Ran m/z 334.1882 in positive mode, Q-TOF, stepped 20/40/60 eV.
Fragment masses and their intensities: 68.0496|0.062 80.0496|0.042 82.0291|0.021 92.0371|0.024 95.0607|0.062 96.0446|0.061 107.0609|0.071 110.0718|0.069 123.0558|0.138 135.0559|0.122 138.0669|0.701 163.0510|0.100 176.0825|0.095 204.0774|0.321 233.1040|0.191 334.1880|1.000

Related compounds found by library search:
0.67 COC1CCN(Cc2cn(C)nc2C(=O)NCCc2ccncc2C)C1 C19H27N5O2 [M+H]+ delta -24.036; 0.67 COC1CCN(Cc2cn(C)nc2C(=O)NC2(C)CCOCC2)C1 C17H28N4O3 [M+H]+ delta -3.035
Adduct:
[M+H]+
Neutral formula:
C16H23N5O3
Assign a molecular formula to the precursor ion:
C16H24N5O3+
Substructure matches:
amide, methoxy, tertiary amine, pyrrolidine, pyrazole
Can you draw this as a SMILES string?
COC1CCN(Cc2cn(C)nc2C(=O)NCc2conc2C)C1
Name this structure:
4-[(3-methoxypyrrolidin-1-yl)methyl]-1-methyl-N-[(3-methyl-1,2-oxazol-4-yl)methyl]-1H-pyrazole-3-carboxamide
